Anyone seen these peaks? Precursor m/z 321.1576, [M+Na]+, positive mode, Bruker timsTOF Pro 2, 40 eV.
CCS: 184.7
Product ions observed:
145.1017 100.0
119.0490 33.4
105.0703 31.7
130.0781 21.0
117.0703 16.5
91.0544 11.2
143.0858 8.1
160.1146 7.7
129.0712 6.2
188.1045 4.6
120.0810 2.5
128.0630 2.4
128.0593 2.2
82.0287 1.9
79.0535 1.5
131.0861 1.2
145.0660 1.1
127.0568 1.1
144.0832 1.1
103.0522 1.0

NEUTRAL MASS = 298.1681
PRECURSOR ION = C18H22N2NaO2+
FRAGMENTS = 145.1017 C11H13+; 130.0781 C10H10+; 105.0703 C8H9+
DIAGNOSTIC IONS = 91.0544 = benzyl/tropylium
FORMULA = C18H22N2O2
RDBE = 9
GROUPS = amide; benzene ring; pyrrolidine
SMILES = Cc1cccc(C2CCCN2C(=O)c2cc(C(C)C)on2)c1
